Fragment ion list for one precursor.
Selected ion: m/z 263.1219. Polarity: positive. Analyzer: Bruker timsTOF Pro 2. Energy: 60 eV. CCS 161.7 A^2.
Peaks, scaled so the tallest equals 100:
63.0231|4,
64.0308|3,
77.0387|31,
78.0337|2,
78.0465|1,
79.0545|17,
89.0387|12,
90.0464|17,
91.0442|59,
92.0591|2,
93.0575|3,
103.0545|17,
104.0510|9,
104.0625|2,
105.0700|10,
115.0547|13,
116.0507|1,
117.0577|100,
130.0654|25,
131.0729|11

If [M+H]+ is correct, the neutral compound is 263.1219 - 1.0073 = 262.1146 Da.
Considering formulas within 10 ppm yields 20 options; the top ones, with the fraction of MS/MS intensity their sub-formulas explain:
C14H18N2OS +2.4 ppm, 79%
C9H13F3N6 -2.9 ppm, 68%
C7H15FN8S +8.3 ppm, 79%
Coverage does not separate C14H18N2OS from C7H15FN8S; the formula is C14H18N2OS (+2.4 ppm, RDBE 7).
Explaining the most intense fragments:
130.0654 C9H8N+, loss of C5H11NOS
117.0577 C8H7N+, loss of C6H12NOS
115.0547 C9H7+, loss of C5H12N2OS
91.0442 C3H9NS+, loss of C11H10NO
90.0464 C7H6+, loss of C7H13N2OS
79.0545 C6H7+, loss of C8H12N2OS
77.0387 C6H5+, loss of C8H14N2OS; phenyl
Portions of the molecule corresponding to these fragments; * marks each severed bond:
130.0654 *c1cccc(NCC=C)c1
79.0545 *c1cccc(*)c1
77.0387 *c1cccc(*)c1
Solution: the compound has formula C14H18N2OS and SMILES C=CCNc1cccc(C(=O)N2CCSCC2)c1.
